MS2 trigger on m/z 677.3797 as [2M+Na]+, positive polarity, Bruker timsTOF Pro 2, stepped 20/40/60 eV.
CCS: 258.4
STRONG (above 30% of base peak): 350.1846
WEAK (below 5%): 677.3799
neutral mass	327.1947
formula	C19H25N3O2
precursor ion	C38H50N6NaO4+
